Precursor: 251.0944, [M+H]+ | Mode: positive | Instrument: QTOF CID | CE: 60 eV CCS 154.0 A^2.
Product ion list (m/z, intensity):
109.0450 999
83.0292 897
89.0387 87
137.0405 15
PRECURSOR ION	C11H12FN4O2+
FRAGMENTS	109.0450 C7H6F+; 89.0387 C7H5+
DIAGNOSTIC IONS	109.0450 = fluorobenzyl
FORMULA	C11H11FN4O2
GROUPS	amide; methoxy; benzene ring; aryl fluoride
SMILES	COc1nc(NC(=O)c2cc(C)cc(F)c2)n[nH]1
